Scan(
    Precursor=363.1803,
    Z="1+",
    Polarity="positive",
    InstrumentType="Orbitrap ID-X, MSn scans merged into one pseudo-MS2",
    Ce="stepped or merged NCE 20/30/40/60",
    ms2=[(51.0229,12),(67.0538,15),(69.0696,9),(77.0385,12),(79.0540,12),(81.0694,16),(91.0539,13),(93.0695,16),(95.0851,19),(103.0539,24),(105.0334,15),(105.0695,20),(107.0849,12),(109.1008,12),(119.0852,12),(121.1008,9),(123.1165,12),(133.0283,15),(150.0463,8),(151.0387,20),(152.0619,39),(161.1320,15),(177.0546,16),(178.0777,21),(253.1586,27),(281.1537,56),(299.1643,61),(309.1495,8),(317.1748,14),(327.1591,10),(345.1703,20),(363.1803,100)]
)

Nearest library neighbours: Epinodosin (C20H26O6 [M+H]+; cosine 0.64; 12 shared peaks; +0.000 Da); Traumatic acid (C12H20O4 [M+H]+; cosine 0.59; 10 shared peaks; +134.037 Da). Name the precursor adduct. [M+H]+. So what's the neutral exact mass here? 362.1729. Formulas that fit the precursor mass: C20H26O6 (+0.2 ppm), C17H18N10 (+4.0 ppm), C15H27ClF4N2O (-4.9 ppm); 35 CHNOPSFCl formulas within 5 ppm. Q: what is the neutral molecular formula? C20H26O6. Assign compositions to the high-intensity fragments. 299.1643 C19H23O3+, 281.1537 C19H21O2+, 253.1586 C18H21O+, 105.0695 C8H9+, 103.0539 C8H7+. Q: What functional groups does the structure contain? lactone; ketone; alcohol. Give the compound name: Enmein, 13-deoxy-19-hydroxy-, (19R)-. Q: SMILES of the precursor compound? C=C1C(=O)C23C(=O)OC4CCC(C)(C)C5C(O)OCC45C2CCC1C3O.
